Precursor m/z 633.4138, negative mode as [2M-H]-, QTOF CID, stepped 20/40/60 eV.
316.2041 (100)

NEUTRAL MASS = 317.2103
FORMULA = C18H27N3O2
FRAGMENTS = 316.2041 C18H26N3O2-
